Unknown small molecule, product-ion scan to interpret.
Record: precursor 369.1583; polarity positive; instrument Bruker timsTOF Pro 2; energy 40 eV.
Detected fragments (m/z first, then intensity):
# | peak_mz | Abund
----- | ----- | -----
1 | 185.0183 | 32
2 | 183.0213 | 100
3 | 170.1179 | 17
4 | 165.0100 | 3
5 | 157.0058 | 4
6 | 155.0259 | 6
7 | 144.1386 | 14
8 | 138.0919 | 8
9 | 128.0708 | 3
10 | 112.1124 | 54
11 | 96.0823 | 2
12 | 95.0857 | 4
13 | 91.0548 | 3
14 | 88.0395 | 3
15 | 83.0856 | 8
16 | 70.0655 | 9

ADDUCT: [M+H]+
FORMULA: C18H25ClN2O4
NAME: N-[(8-chloro-2,3-dihydro-1,4-benzodioxin-6-yl)methyl]-4-methoxy-3,3-dimethylpiperidine-1-carboxamide
SMILES: COC1CCN(C(=O)NCc2cc(Cl)c3c(c2)OCCO3)CC1(C)C
